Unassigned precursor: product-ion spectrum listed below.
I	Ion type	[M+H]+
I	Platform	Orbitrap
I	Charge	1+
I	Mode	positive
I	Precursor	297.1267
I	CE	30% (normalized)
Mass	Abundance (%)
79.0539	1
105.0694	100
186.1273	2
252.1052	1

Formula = C14H20N2O3S
Smiles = Cc1cccc(CNC2(C(N)=O)CCS(=O)(=O)CC2)c1
